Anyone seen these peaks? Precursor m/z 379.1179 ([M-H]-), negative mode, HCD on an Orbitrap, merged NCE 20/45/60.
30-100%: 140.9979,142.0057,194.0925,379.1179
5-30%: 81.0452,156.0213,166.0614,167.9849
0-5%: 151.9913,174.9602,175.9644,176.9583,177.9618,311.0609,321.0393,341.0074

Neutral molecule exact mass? 380.1251
Determine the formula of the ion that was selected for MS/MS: C17H20ClN4O4-
Main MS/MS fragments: 151.9913 C7H3ClNO-
Calculated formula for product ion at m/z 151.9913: C7H3ClNO-
What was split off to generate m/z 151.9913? C10H17N3O3
Elemental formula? C17H21ClN4O4
Sum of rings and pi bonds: 9
Moieties: amide, imide, methoxy, tertiary amine, urea, benzene ring, piperidine
Assigned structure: COc1ccc(Cl)cc1NC(=O)CN1CCC2(CC1)NC(=O)N(C)C2=O
